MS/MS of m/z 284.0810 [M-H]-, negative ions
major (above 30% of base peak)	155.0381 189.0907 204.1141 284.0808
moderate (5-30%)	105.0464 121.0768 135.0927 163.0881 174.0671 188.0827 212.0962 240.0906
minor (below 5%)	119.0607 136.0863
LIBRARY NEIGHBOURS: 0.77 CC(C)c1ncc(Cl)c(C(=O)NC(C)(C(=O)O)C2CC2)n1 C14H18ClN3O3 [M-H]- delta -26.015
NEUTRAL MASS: 285.0880
CANDIDATE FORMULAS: C12H16ClN3O3 (+0.9 ppm), C13H11F4N3 (-2.2 ppm), C10H12F5N3O (-6.2 ppm), C12H19Cl2F2N (+7.1 ppm), C11H13F2N5S (+8.1 ppm); 29 CHNOPSFCl formulas within 10 ppm
FORMULA: C12H16ClN3O3
NAME: 2-{[5-chloro-2-(propan-2-yl)pyrimidin-4-yl]formamido}-2-methylpropanoic acid
SMILES: CC(C)c1ncc(Cl)c(C(=O)NC(C)(C)C(=O)O)n1
INSTRUMENT: Bruker timsTOF Pro 2
COLLISION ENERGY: stepped 20/40/60 eV
CCS: 236.2
